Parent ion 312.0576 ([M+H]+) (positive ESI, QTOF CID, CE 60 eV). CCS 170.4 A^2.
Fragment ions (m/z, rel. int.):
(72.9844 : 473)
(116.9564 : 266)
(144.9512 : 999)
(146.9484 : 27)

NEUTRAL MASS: 311.0495
FORMULA: C13H14ClN3O2S
RDBE: 8
SMILES: Cc1noc(C2CCN(C(=O)c3ccc(Cl)s3)CC2)n1
